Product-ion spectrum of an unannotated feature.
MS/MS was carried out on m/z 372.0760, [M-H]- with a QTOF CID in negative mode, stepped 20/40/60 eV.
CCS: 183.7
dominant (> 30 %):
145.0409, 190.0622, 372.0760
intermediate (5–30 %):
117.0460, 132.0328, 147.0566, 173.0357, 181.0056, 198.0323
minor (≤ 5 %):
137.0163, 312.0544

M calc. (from [M-H]-): 372.0760 + 1.0073 = 373.0833 Da
Elemental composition C18H16ClN3O4 (+0.9 ppm, RDBE 12), picked from 141 formulas within 10 ppm.
Fragment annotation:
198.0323 C9H9ClNO2-, loss of C9H6N2O2
190.0622 C9H8N3O2-, loss of C9H7ClO2
181.0056 C9H6ClO2-, loss of C9H9N3O2
173.0357 C9H5N2O2-, loss of C9H10ClNO2
147.0566 C8H7N2O-, loss of C10H8ClNO3
145.0409 C8H5N2O-, loss of C10H10ClNO3
117.0460 C7H5N2-, loss of C11H10ClNO4
The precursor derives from 3-(3-chlorophenyl)-3-[2-(2-oxo-2,3-dihydro-1H-1,3-benzodiazol-1-yl)acetamido]propanoic acid (C18H16ClN3O4), SMILES C(C(=O)O)C(NC(=O)Cn1c(=O)[nH]c2ccccc21)c1cccc(Cl)c1.
